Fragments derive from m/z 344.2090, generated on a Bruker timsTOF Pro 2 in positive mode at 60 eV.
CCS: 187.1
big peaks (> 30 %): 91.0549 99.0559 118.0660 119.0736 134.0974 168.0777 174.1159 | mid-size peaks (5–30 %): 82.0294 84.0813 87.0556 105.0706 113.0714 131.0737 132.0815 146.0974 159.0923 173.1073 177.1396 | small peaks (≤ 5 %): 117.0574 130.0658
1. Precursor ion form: [M+H]+
2. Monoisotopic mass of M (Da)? 343.2008
3. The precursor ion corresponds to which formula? C18H26N5O2+
4. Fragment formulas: 134.0974 C9H12N+; 118.0660 C8H8N+; 99.0559 C4H7N2O+
5. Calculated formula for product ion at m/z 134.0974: C9H12N+
6. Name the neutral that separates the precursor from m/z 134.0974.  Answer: C9H14N4O2
7. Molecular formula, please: C18H25N5O2
8. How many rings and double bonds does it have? 9
9. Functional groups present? tertiary amine; aniline nitrogen; urea; benzene ring; piperazine
10. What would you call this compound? 1-{2-[4-(3-methylphenyl)piperazin-1-yl]ethyl}-3-[(1,2-oxazol-3-yl)methyl]urea
11. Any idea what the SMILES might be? Cc1cccc(N2CCN(CCNC(=O)NCc3ccon3)CC2)c1
